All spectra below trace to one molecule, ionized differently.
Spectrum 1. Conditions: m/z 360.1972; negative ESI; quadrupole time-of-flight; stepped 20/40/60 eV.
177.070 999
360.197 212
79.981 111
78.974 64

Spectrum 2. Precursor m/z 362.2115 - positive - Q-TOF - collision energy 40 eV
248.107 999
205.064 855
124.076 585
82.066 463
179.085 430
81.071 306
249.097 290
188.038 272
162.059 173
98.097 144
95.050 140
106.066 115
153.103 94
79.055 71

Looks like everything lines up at 361.2045 from 360.1972 as [M-H]-; 361.2042 from 362.2115 as [M+H]+ neutral.
Formula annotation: C16H31N3O4S
Main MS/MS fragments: from the [M+H]+ precursor, 248.107 C9H18N3O3S+; 205.064 C7H13N2O3S+; 124.076 C7H10NO+; 82.066 C5H8N+; 81.071 C6H9+
Which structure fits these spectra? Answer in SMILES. C1CCCCCC1OCCNC(=O)N1CCC(CS(N)(=O)=O)CC1
